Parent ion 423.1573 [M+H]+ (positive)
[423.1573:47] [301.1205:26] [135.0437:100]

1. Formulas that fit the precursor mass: C21H19FN6O3 (-0.6 ppm), C22H23N4O3P (-1.8 ppm), C12H28ClFN6O5S (-3.4 ppm); 99 CHNOPSFCl formulas within 5 ppm
2. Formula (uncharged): C21H19FN6O3
3. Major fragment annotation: 301.1205 C14H14FN6O+, 135.0437 C8H7O2+
4. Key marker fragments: 135.0437 = methylenedioxybenzyl or methoxybenzoyl
5. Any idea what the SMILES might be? c1(CNc2nc(NCCO)c3cnn(-c4ccc(F)cc4)c3n2)ccc2c(c1)OCO2
6. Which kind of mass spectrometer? Orbitrap ID-X
7. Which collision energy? 20% (normalized)
